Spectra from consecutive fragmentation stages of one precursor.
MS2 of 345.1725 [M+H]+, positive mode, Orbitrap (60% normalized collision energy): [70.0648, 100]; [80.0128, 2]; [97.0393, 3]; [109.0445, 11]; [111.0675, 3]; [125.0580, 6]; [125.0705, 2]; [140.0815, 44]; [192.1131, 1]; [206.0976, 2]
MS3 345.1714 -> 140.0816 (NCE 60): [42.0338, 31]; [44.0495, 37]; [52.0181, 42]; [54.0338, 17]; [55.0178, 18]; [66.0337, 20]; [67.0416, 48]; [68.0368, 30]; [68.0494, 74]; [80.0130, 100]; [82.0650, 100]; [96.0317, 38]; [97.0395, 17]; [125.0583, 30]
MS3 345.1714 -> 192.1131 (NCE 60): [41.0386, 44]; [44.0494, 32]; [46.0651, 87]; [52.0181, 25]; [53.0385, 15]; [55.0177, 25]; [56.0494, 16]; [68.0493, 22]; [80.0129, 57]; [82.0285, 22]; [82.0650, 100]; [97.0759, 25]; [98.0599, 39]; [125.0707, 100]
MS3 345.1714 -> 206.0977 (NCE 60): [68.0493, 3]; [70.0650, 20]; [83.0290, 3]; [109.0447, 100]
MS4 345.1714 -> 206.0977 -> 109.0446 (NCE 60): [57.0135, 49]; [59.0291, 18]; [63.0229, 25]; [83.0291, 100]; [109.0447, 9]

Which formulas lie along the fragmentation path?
C18H22FN4O2+ -(C12H12FNO)-> C6H10N3O+
C18H22FN4O2+ -(C8H8FNO)-> C10H14N3O+
C18H22FN4O2+ -(C6H9N3O)-> C12H13FNO+ -(C5H7NO)-> C7H6F+
Q: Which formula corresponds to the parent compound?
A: C18H21FN4O2
Q: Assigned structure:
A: CN(C)c1ccc(OC2CCN(C(=O)Cc3ccc(F)cc3)C2)nn1
